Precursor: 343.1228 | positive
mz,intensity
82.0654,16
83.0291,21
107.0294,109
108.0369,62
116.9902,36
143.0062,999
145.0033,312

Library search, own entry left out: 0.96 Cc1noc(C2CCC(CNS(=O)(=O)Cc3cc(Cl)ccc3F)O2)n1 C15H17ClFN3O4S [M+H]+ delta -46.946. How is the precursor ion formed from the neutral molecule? [M+H]+. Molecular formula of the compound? C16H20ClFN2O3. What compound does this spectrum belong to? 1-[(4-chloro-2-fluorophenyl)methyl]-5-(dimethylcarbamoyl)piperidine-2-carboxylic acid. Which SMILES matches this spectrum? CN(C)C(=O)C1CCC(C(=O)O)N(Cc2ccc(Cl)cc2F)C1. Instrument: Bruker timsTOF Pro 2. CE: 60 eV. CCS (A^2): 175.2.
